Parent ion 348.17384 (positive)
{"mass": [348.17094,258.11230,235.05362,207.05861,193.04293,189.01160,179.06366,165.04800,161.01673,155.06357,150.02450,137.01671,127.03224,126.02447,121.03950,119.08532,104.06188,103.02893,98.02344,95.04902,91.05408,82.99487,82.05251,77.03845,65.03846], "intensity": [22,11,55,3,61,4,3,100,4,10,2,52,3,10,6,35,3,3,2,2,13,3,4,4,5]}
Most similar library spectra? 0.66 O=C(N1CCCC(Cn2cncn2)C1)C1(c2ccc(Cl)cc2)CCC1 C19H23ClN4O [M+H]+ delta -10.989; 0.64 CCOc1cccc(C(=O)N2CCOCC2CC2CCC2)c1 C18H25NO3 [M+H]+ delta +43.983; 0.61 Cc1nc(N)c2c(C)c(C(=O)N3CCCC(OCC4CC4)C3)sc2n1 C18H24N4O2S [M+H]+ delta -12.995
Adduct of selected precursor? [M+H]+
Possible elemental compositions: C18H25N3O2S (-0.5 ppm), C16H19F2N7 (-1.3 ppm), C11H28ClFN5O2P (+3.6 ppm); 25 CHNOPSFCl formulas within 5 ppm
Which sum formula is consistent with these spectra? C18H25N3O2S
What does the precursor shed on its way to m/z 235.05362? C7H15N
What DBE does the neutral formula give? 8
So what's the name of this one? N-CYCLOHEPTYL-2-{1-ETHYL-2-OXO-1H,2H,3H-PYRIDO[2,3-B][1,4]THIAZIN-3-YL}ACETAMIDE
Elucidated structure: CCN1C(=O)C(CC(=O)NC2CCCCCC2)Sc2ncccc21
MS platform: Orbitrap ID-X, MSn scans merged into one pseudo-MS2
Collision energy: NCE 20/30/40/60 merged
